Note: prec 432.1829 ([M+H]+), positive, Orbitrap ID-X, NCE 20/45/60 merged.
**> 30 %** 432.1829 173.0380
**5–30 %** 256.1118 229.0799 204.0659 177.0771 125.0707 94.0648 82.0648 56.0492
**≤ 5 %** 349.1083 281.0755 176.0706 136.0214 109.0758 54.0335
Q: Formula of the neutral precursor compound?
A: C19H25N7O3S
Q: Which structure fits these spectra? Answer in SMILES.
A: Cc1nn(C)c(C)c1S(=O)(=O)N1CCC(COc2ccc3nnc(C4CC4)n3n2)C1
